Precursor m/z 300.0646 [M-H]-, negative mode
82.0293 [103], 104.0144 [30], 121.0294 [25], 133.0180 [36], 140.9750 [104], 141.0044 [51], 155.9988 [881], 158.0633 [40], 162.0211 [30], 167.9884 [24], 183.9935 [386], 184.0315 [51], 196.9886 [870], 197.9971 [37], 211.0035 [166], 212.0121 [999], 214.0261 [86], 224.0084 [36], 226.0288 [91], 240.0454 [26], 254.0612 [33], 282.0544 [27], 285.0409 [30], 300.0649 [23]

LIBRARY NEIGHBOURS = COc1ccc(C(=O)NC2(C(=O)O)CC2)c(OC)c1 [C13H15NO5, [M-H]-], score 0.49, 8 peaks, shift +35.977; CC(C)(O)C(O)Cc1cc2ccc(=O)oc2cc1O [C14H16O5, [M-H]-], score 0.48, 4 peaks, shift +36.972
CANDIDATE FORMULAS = C13H16ClNO5 (+0.6 ppm), C11H12FN3O6 (+2.9 ppm), C14H12ClN5O (-3.9 ppm), C9H9F2N7O3 (-5.4 ppm), C12H17ClN3O2P (-9.3 ppm); 49 CHNOPSFCl formulas within 10 ppm
FORMULA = C13H16ClNO5
PRECURSOR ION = C13H15ClNO5-
FRAGMENTS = 212.0121 C9H7ClNO3-, 196.9886 C8H4ClNO3-, 183.9935 C8H5ClO3-, 155.9988 C7H5ClO2-, 82.0293 C4H4NO-
RDBE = 6
SMILES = COc1cc(C(=O)NCCCC(=O)O)cc(Cl)c1OC
INSTRUMENT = Bruker timsTOF Pro 2
COLLISION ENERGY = 40 eV
CCS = 240.1
